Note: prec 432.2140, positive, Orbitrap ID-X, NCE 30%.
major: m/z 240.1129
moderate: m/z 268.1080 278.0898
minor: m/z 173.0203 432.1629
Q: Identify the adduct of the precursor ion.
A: [M+H]+
Q: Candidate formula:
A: C23H25N7O2
Q: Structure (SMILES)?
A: CCC(C(=O)N1CCN(c2ncccn2)CC1)n1c2ccccc2c2cnn(C)c(=O)c21
Q: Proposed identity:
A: 3-METHYL-5-{1-OXO-1-[4-(PYRIMIDIN-2-YL)PIPERAZIN-1-YL]BUTAN-2-YL}-3H,4H,5H-PYRIDAZINO[4,5-B]INDOL-4-ONE
